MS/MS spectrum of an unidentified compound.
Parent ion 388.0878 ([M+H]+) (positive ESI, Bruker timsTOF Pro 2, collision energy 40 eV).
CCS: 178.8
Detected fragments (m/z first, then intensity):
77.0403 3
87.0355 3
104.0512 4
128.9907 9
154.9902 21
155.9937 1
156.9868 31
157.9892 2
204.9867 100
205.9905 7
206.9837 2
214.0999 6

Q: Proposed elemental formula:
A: C16H16ClF2N3O4
Q: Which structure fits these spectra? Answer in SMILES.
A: COC1CC(c2nc(C)no2)N(C(=O)c2cc(Cl)ccc2OC(F)F)C1
